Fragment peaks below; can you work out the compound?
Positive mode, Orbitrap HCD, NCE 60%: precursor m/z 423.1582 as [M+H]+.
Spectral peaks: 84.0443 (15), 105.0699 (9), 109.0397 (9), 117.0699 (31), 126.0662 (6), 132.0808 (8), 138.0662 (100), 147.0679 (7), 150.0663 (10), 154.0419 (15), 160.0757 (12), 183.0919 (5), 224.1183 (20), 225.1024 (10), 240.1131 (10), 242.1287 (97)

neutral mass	422.1510
precursor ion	C23H24ClN4O2+
fragments	242.1287 C14H16N3O+, 240.1131 C14H14N3O+, 225.1024 C14H13N2O+, 224.1183 C14H14N3+, 154.0419 C8H9ClN+, 150.0663 C7H8N3O+, 138.0662 C6H8N3O+, 117.0699 C9H9+
formula	C23H23ClN4O2
rdbe	14
groups	amide; aniline nitrogen; benzene ring; pyrimidine; aryl chloride
smiles	Cc1ccc(NC(=O)COc2cc(C)nc(N3CCc4ccccc4C3)n2)c(Cl)c1
